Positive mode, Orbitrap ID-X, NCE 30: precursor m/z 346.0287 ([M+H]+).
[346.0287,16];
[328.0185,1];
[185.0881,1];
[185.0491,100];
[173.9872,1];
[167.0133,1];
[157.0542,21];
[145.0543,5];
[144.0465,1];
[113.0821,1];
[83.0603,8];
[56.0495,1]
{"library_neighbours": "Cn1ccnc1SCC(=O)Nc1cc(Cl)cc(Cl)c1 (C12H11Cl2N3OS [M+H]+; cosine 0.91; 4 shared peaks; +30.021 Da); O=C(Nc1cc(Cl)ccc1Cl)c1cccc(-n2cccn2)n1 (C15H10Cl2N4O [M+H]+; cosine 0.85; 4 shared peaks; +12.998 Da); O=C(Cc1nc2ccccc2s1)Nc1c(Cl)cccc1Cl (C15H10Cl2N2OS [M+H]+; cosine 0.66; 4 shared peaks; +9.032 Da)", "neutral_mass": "345.0218", "formula": "C12H13Cl2N5OS", "smiles": "CCc1nnc(SCC(=O)Nc2cc(Cl)cc(Cl)c2)n1N"}
